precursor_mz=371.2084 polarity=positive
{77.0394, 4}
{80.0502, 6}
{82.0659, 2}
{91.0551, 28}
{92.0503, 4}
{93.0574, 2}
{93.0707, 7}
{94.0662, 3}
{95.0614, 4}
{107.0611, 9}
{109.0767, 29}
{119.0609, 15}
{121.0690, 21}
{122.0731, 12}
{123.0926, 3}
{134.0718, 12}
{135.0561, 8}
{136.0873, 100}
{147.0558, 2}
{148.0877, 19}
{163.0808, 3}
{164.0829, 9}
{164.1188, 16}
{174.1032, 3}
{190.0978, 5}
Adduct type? [M+H]+. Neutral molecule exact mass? 370.2005. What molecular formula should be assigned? C20H26N4O3. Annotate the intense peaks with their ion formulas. 164.1188 C9H14N3+; 148.0877 C8H10N3+; 136.0873 C7H10N3+; 109.0767 C6H9N2+; 91.0551 C7H7+. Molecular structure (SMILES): Cc1ccc(OCCC(=O)N2CCc3c(cnn3C)C2C(=O)N(C)C)cc1. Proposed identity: N,N,1-trimethyl-5-[3-(4-methylphenoxy)propanoyl]-1H,4H,5H,6H,7H-pyrazolo[4,3-c]pyridine-4-carboxamide. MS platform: Bruker timsTOF Pro 2. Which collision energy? 60 eV. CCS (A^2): 186.6.
